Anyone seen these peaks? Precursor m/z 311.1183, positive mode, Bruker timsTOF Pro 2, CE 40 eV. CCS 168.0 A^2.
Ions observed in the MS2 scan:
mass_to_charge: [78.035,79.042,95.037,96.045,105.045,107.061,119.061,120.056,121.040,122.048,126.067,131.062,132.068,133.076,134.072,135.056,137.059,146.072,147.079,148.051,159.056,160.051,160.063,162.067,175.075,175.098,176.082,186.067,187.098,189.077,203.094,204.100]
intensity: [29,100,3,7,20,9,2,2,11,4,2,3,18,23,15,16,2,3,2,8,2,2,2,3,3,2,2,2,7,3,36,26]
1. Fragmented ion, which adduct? [M+H]+
2. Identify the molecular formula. C13H18N4O3S
3. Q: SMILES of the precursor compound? C(C)CS(=O)(=O)Nc1c(C)nn(C)c1Oc1cccnc1
